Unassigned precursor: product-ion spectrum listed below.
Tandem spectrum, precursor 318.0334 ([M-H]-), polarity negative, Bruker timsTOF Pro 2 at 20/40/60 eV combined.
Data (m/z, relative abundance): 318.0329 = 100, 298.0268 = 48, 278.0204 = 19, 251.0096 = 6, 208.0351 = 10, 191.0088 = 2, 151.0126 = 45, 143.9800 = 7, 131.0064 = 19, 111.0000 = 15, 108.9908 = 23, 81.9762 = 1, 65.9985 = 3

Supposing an [M-H]- ion, M works out to 318.0334 + 1.0073 = 319.0407 Da.
Even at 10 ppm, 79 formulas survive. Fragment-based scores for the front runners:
C12H9F4N3OS +1.3 ppm, 99%
C9H10F5N3O2S -2.2 ppm, 57%
C11H8F3N3O5 -2.9 ppm, 58%
C10H11F5NO3P +3.2 ppm, 78%
C9H7F6N3O3 +4.8 ppm, 59%
C12H9F4N3OS was retained as the molecular formula: +1.3 ppm, RDBE 8, best fragment agreement.
MS2 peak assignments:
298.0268 C12H7F3N3OS-, loss of hydrogen fluoride (FH)
278.0204 C12H6F2N3OS-, loss of F2H2
208.0351 C9H7FN3S-, loss of C3HF3O
108.9908 C3F3O-, loss of C9H8FN3S
Portions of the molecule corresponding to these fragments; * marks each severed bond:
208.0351 *Nc1nnc(Cc2ccc(F)cc2)s1
108.9908 *C(=O)CC(F)(F)F
Hence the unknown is FC(F)(F)CC(=O)Nc1nnc(Cc2ccc(F)cc2)s1, corresponding to C12H9F4N3OS.
Isomers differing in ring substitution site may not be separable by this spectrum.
